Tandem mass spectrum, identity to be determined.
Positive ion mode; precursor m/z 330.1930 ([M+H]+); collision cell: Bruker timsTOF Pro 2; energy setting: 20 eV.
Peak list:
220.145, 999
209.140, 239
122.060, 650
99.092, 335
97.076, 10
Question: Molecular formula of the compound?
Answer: C17H23N5O2
Question: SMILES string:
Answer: Cc1cc(C)c(C(=O)N2CCN(C)C(c3nc(C4CC4)no3)C2)[nH]1
